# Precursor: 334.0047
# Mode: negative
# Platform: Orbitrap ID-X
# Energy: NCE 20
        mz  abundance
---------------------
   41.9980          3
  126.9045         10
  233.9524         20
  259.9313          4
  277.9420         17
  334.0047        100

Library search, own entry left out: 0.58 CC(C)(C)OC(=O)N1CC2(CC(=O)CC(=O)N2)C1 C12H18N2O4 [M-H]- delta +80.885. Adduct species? [M-H]-. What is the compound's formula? C10H14IN3O2. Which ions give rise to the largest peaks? 277.9420 C6H5IN3O2-; 259.9313 C6H3IN3O-; 233.9524 C5H5IN3-; 126.9045 I-. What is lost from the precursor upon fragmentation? C4H8 (butene) to 277.9420; C5H8O2 (a Boc group, as isobutene + CO2) to 233.9524. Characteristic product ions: 126.9045 = iodide; 41.9980 = cyanate. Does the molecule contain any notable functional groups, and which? carbamate, pyrazole. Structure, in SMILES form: C(C)(C)(C)OC(=O)N1Cc2[nH]nc(I)c2C1.
